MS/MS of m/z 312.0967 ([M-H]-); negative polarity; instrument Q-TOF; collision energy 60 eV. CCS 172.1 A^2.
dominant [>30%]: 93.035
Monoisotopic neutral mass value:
313.1038
Candidate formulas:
C10H20ClN3O6 (-0.3 ppm), C14H14F3N3O2 (+0.5 ppm), C12H19N5OS2 (+2.8 ppm), C10H21FN3O3PS (+4.6 ppm), C12H19F3NO3P (-4.8 ppm); 47 CHNOPSFCl formulas within 10 ppm
Chemical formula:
C14H14F3N3O2
Label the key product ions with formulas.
93.035 C6H5O-
Predicted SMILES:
O=C(Cn1ccc(C(F)(F)F)n1)NCCOc1ccccc1
